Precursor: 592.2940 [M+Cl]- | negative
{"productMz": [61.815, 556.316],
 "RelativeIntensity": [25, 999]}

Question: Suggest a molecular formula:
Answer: C34H43N3O4
Question: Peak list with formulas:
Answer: 556.316 C34H42N3O4-
Question: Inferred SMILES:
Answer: C(NC(=O)C(CCCc1ccc(-c2ccccc2)c(C)c1)CC(=O)NO)(C(=O)NC(C)c1ccccc1)C(C)(C)C
Question: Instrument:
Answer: Orbitrap ID-X
Question: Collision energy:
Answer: NCE 15
